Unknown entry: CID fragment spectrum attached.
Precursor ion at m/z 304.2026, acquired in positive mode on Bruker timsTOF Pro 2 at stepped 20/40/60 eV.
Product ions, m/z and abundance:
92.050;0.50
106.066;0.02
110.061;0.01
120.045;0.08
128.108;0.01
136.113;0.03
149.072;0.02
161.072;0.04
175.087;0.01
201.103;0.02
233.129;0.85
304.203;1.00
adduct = [M+H]+
formula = C17H25N3O2
smiles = COC1CC(CN2CCCC2)N(C(=O)c2ncccc2C)C1
